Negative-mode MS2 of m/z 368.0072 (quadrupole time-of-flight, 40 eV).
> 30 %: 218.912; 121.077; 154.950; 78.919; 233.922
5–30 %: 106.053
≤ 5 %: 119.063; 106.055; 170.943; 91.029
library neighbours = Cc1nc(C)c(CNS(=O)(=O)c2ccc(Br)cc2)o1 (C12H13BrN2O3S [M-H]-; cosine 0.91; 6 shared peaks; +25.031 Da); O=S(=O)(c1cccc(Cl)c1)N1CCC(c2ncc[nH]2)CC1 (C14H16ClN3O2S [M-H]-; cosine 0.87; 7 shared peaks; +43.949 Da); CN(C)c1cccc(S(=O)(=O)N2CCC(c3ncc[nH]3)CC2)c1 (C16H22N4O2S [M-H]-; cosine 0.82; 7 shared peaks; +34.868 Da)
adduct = [M-H]-
formula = C14H16BrN3O2S
fragments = 233.922 C6H5BrNO2S-; 218.912 C6H4BrO2S-; 154.950 C6H4Br-; 121.077 C7H9N2-; 119.063 C7H7N2-; 106.053 C6H6N2-; 78.919 Br-
diagnostic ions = 78.919 = bromide
smiles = c1(Br)ccc(S(=O)(=O)N2CCC(c3ncc[nH]3)CC2)cc1
